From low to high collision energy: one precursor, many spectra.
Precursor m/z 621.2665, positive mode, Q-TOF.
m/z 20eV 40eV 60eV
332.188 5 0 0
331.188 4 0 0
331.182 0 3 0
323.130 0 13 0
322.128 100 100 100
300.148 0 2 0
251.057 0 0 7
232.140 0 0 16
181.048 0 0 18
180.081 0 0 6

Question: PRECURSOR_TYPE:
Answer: [2M+Na]+
Question: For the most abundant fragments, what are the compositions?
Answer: 322.128 C15H17N5NaO2+; 181.048 C8H6N4Na+
Question: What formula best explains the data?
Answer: C15H17N5O2
Question: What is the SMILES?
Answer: c1(-c2nccc3[nH]ccc23)noc(C2CN(C)CC(C)O2)n1
